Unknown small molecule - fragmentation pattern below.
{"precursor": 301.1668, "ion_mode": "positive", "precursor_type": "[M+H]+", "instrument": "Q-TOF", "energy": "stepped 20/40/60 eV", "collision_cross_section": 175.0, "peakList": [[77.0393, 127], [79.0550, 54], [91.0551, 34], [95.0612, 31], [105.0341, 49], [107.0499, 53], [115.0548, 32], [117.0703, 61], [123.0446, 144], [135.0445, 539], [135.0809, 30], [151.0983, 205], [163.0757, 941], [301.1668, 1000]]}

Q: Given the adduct [M+H]+, what is the neutral mass? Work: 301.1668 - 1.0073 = 300.1595 Da.
Got 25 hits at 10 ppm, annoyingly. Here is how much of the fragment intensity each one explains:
C9H20N10S +0.7 ppm, 100%
C16H20N4O2 +3.0 ppm, 100%
C9H17FN10O +8.1 ppm, 100%
Explained-intensity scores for C16H20N4O2 and C9H20N10S are indistinguishable; the molecular formula is C16H20N4O2 (+3.0 ppm, RDBE 9).
Sub-formulas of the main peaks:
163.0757 C10H11O2+, loss of C6H10N4
151.0983 C7H11N4+, loss of C9H10O2
135.0445 C8H7O2+, loss of C8H14N4
123.0446 C7H7O2+, loss of C9H14N4
117.0703 C9H9+, loss of C7H12N4O2
79.0550 C6H7+, loss of C10H14N4O2
77.0393 C6H5+, loss of C10H16N4O2; phenyl
Our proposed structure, CN(C)c1cc(NCc2ccc3c(c2)OCCCO3)ncn1, matches the formula C16H20N4O2.
